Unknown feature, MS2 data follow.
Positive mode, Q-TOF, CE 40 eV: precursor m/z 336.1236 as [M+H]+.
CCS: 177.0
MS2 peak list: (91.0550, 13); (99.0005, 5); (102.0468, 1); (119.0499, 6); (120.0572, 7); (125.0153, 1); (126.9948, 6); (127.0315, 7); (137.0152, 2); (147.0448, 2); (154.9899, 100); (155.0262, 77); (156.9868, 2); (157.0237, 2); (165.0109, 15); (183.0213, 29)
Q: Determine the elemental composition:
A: C15H18ClN5O2
Q: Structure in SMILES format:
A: CCOc1cc(Cl)ccc1C(=O)N1CCCC(c2nn[nH]n2)C1
